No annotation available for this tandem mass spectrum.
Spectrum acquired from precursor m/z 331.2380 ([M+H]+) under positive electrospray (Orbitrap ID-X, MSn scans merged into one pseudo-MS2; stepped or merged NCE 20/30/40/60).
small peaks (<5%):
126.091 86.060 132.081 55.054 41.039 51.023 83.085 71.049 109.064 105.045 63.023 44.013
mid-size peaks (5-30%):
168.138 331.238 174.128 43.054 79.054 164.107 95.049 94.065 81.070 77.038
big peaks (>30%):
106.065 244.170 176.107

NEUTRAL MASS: 330.2307
PRECURSOR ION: C20H31N2O2+
FRAGMENTS: 244.170 C16H22NO+, 176.107 C11H14NO+, 174.128 C12H16N+, 168.138 C10H18NO+, 164.107 C10H14NO+, 106.065 C7H8N+, 79.054 C6H7+, 43.054 C3H7+
DIAGNOSTIC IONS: 77.038 = phenyl
FORMULA: C20H30N2O2
RDBE: 7
GROUPS: amide, benzene ring
SMILES: CC(C)NC(=O)C1(c2ccc(NC(=O)C(C)C)cc2)CCCCC1
